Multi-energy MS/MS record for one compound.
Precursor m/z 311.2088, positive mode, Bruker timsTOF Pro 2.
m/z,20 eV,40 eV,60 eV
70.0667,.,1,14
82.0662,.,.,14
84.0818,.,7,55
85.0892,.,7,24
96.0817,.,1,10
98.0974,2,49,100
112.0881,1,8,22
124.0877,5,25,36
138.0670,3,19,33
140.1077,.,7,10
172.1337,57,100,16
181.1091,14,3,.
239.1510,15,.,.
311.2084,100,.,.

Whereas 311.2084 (C15H27N4O3+) is the most intense fragment under gentle conditions, 98.0974 (C6H12N+) prevails under harsh ones.
Adduct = [M+H]+
Fragments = 239.1510 C11H19N4O2+; 181.1091 C8H13N4O+; 172.1337 C9H18NO2+; 140.1077 C8H14NO+; 138.0670 C6H8N3O+; 124.0877 C6H10N3+; 112.0881 C5H10N3+; 98.0974 C6H12N+
Formula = C15H26N4O3
Name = N-(1,3-dimethyl-1H-pyrazol-5-yl)-2-[6-(methoxymethyl)-2,2-dimethylmorpholin-4-yl]acetamide
Smiles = O(C)CC1CN(CC(=O)Nc2cc(C)nn2C)CC(C)(C)O1
